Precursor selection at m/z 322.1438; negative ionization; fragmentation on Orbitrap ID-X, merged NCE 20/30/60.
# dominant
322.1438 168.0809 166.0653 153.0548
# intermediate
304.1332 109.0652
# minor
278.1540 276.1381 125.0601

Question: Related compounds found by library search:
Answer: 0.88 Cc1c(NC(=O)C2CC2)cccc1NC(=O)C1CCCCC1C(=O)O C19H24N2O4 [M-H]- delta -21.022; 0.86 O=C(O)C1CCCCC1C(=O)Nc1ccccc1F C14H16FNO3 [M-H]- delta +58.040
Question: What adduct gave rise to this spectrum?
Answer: [M-H]-
Question: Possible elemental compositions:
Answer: C12H25N3O5S (-1.3 ppm), C12H22F5NO3 (-2.8 ppm), C20H21NO3 (-3.3 ppm); 18 CHNOPSFCl formulas within 5 ppm
Question: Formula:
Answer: C20H21NO3
Question: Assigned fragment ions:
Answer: 304.1332 C20H18NO2-, 168.0809 C12H10N-, 166.0653 C12H8N-, 153.0548 C8H9O3-, 109.0652 C7H9O-
Question: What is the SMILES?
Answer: O=C(O)C1CCCCC1C(=O)Nc1ccccc1-c1ccccc1
